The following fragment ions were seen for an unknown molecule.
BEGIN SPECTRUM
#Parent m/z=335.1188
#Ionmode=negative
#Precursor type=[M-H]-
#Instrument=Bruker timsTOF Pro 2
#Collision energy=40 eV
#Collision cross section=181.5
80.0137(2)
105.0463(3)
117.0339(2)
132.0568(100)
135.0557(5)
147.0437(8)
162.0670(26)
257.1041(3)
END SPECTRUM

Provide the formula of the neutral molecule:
C15H20N4O3S
Structure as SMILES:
COc1c(C(=O)NCC2(S(C)=O)CCC2)cnc2c1cnn2C
